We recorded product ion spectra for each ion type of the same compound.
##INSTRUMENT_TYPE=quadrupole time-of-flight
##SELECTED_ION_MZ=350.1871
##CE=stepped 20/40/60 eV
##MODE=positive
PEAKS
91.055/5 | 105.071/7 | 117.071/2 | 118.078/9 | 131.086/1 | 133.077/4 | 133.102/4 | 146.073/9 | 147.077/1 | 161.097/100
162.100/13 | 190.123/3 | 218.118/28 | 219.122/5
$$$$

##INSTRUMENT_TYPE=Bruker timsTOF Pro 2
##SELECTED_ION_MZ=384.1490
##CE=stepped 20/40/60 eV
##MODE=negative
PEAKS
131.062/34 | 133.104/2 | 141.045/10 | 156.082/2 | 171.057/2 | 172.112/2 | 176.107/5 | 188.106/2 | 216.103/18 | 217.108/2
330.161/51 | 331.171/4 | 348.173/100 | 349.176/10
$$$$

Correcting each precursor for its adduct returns 349.1798 from 350.1871 as [M+H]+, 349.1796 from 384.1490 as [M+Cl]-.
Q: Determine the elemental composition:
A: C21H23N3O2
Q: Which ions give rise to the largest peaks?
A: from the [M+Cl]- precursor, 348.173 C21H22N3O2-; 330.161 C21H20N3O-; 216.103 C13H14NO2-; 141.045 C9H5N2-; 131.062 C8H7N2-
Q: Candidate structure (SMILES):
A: CC(C)(C)c1ccc(C(=O)NCC(=O)Nc2ccccc2CC#N)cc1
